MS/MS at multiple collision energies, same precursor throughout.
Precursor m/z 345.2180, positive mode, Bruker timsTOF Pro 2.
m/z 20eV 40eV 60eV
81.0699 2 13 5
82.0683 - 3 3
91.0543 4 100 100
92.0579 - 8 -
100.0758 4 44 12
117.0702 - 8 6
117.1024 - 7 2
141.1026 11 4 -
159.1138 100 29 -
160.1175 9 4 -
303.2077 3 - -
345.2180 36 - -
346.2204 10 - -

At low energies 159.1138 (C7H15N2O2+) dominates the spectrum; 91.0543 (C7H7+) does so at high energies.
Ion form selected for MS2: [M+H]+
Top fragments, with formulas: 159.1138 C7H15N2O2+; 141.1026 C7H13N2O+; 100.0758 C5H10NO+; 91.0543 C7H7+; 81.0699 C6H9+
Determine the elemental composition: C20H28N2O3
Write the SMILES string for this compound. CC(=O)NCC1CN(C(=O)C2CCC(c3ccccc3)CC2)CCO1
